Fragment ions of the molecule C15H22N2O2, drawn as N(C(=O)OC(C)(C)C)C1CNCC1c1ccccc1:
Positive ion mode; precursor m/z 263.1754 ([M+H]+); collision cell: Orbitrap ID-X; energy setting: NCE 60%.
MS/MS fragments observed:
129.069 100 C10H9+
146.096 72 C10H12N+
117.069 17 C9H9+
128.062 16 C10H8+
91.054 11 C7H7+
59.060 11 C2H7N2+
68.049 9 C4H6N+
163.123 5 C10H15N2+
105.069 4 C8H9+
144.080 4 C10H10N+
131.073 3 C9H9N+
134.096 3 C9H12N+
118.065 3 C8H8N+
155.060 3 C10H7N2+
103.054 2 C8H7+
